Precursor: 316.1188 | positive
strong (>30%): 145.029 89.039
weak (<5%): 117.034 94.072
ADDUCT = [M+H]+
CANDIDATE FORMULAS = C18H21NS2 (-0.1 ppm), C17H17NO5 (+2.7 ppm), C7H16ClF2N9O (-6.1 ppm), C10H22FN3O3S2 (+9.1 ppm); 42 CHNOPSFCl formulas within 10 ppm
FORMULA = C17H17NO5
FRAGMENTS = 145.029 C9H5O2+, 117.034 C8H5O+, 89.039 C7H5+
SMILES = c12ccccc1occ2C(=O)N1CC2COCCC2(C(=O)O)C1
INSTRUMENT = Bruker timsTOF Pro 2
COLLISION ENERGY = 60 eV
CCS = 171.1
